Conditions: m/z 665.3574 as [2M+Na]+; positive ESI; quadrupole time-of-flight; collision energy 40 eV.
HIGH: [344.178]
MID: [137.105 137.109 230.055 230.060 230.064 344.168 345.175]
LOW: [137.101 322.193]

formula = C17H24FN3O2
smiles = CN1CCCN(C(=O)NC2CCCOc3ccc(F)cc32)CC1
